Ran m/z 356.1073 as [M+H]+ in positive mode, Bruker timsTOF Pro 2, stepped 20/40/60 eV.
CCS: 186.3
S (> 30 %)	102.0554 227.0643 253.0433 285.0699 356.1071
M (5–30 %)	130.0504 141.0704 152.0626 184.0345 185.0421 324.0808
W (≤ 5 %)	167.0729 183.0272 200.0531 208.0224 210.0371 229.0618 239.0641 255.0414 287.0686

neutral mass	355.0991
candidate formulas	C18H17N3O3S (+2.7 ppm), C11H14FN9O2S (+7.1 ppm), C8H18F4N5O4P (-9.1 ppm); 94 CHNOPSFCl formulas within 10 ppm
formula	C18H17N3O3S
smiles	COC(=O)N(C)CC(=O)Nc1nc(-c2ccc3ccccc3c2)cs1
